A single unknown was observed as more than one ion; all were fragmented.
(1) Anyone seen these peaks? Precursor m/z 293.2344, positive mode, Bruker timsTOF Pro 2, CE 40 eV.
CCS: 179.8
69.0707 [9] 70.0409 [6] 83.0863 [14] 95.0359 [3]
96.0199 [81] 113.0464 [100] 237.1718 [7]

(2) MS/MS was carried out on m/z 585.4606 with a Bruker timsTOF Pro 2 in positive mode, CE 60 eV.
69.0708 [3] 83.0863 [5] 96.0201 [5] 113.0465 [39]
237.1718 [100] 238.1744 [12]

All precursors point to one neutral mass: 292.2271 from 293.2344 as [M+H]+, 292.2267 from 585.4606 as [2M+H]+.
Question: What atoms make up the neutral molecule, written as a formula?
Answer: C16H28N4O
Question: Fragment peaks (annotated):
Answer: from the [2M+H]+ precursor, 237.1718 C12H21N4O+, 113.0465 C3H5N4O+, 96.0201 C3H2N3O+, 83.0863 C6H11+, 69.0708 C5H9+
Question: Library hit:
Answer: 1-tert-butyl-N-[(1-methylcycloheptyl)methyl]-1H-1,2,4-triazole-3-carboxamide
Question: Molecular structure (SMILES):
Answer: CC1(CNC(=O)c2ncn(C(C)(C)C)n2)CCCCCC1
